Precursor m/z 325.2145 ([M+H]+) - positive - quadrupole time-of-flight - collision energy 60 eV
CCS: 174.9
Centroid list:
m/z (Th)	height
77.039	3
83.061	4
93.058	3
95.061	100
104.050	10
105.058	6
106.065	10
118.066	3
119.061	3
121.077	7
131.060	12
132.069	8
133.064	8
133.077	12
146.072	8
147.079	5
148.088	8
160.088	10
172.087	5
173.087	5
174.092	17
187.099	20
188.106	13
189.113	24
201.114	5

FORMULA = C18H24N6
SMILES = Cc1nc(-c2ccc(C)c(NCc3cn(C(C)C)nc3C)c2)n[nH]1
NAME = 2-methyl-N-{[3-methyl-1-(propan-2-yl)-1H-pyrazol-4-yl]methyl}-5-(5-methyl-1H-1,2,4-triazol-3-yl)aniline
